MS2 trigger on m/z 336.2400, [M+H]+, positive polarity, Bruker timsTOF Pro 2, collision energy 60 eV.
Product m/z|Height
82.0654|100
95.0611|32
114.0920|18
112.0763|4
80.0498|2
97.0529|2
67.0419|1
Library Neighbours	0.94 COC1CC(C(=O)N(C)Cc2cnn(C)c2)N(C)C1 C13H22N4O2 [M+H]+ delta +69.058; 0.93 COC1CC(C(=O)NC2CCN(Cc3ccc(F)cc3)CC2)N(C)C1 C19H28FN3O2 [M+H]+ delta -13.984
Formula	C17H29N5O2
Smiles	COC1CC(C(=O)N2CCCN(Cc3cnn(C)c3)CC2)N(C)C1
